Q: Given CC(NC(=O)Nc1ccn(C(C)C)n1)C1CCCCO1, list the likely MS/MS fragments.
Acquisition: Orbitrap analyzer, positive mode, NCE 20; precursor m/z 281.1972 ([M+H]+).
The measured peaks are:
**ABUNDANT, > 30 %** 281.1971 [C14H25N4O2+] 130.1227 [C7H16NO+] 126.1026 [C6H12N3+]
**LESS ABUNDANT, 5–30 %** 169.1089 [C7H13N4O+] 155.1544 152.0821 [C7H10N3O+] 113.0961 [C7H13O+]
